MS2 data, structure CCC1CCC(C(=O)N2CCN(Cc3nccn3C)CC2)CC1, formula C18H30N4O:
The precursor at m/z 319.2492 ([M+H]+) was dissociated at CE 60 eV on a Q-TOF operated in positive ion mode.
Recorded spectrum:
High: m/z 95.061 [C5H7N2+]
Mid: m/z 69.071 [C5H9+] / 99.092 [C5H11N2+]
Low: m/z 70.065 [C4H8N+] / 84.069 [C4H8N2+] / 111.118 [C8H15+]
